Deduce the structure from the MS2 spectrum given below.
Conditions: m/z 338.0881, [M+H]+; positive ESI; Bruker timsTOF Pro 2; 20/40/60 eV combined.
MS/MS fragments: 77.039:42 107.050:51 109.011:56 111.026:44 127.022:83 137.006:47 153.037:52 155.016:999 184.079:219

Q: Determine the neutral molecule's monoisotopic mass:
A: 337.0806
Q: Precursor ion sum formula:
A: C16H20NO3S2+
Q: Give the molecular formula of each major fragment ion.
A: 184.079 C9H14NOS+; 155.016 C7H7O2S+; 153.037 C8H9OS+; 127.022 C6H7OS+; 109.011 C6H5S+
Q: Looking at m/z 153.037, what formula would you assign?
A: C8H9OS+
Q: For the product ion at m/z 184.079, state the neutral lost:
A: C7H6O2S
Q: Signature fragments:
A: 77.039 = phenyl
Q: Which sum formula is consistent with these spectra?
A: C16H19NO3S2
Q: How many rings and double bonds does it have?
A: 8
Q: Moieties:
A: carboxylic acid, tertiary amine, benzene ring, thiophene
Q: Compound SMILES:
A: Cc1sc(C(=O)O)cc1CN(C)Cc1ccc(S(C)=O)cc1
